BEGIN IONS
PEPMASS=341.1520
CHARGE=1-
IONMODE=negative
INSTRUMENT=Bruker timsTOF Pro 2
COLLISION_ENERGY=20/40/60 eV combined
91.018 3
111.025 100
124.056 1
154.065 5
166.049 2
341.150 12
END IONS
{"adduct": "[M+HCOO]-", "formula": "C15H21FN2O3", "smiles": "O=C(NCCOc1cccc(F)c1)NC1CCC(O)CC1", "name": "1-[2-(3-fluorophenoxy)ethyl]-3-(4-hydroxycyclohexyl)urea"}
